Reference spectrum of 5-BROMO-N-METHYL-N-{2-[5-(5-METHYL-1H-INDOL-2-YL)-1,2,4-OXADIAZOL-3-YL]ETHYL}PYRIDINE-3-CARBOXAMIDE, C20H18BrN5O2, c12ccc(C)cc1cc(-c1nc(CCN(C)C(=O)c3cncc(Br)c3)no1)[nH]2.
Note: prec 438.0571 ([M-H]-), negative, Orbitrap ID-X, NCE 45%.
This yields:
INTERMEDIATE (5-30%):
130.0652, 155.0603, 155.9442, 181.0759, 197.0580, 212.9653
DOMINANT (>30%):
78.9181, 171.0551
